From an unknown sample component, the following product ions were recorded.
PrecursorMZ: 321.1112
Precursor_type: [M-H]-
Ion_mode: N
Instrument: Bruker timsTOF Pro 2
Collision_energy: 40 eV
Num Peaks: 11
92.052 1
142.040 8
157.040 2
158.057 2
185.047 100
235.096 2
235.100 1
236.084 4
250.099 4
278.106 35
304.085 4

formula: C16H14N6O2
smiles: NC(=O)Nc1cccc(C(=O)Nc2cccc(-c3nnc[nH]3)c2)c1
